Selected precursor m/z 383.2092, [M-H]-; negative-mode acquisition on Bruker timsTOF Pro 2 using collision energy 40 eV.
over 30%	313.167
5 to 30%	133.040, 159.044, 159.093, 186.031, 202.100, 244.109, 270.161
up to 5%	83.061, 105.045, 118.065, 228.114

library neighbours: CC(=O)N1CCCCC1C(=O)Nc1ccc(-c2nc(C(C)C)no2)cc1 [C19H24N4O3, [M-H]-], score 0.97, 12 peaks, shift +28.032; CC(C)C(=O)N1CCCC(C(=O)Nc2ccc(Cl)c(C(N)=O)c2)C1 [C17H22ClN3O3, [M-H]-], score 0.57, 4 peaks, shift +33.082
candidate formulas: C21H28N4O3 (+0.9 ppm), C18H37FO3S2 (-0.9 ppm), C17H36O7S (-4.4 ppm); 57 CHNOPSFCl formulas within 10 ppm
formula: C21H28N4O3
fragments: 313.167 C17H21N4O2-, 270.161 C16H20N3O-, 244.109 C13H14N3O2-, 186.031 C9H4N3O2-, 133.040 C7H5N2O-
groups: amide; benzene ring; piperidine
smiles: CCCC(=O)N1CCCCC1C(=O)Nc1ccc(-c2nc(C(C)C)no2)cc1
